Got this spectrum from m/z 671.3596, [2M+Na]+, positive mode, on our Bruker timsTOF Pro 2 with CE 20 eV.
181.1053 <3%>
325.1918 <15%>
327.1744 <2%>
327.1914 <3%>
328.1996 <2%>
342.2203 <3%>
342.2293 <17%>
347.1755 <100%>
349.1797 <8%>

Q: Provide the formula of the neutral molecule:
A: C17H25FN2O3
